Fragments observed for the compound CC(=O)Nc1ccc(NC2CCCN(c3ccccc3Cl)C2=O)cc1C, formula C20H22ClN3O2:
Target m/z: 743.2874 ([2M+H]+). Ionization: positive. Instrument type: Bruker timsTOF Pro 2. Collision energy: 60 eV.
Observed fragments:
BIG PEAKS [over 30%]: 180.0581 [C10H11ClN+], 217.1344 [C13H17N2O+]
MID-SIZE PEAKS [5 to 30%]: 164.0953, 245.1290 [C14H17N2O2+], 354.1371 [C20H21ClN3O+], 372.1481 [C20H23ClN3O2+]
SMALL PEAKS [up to 5%]: 122.0847 [C7H10N2+]
Ion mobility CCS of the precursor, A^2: 261.5
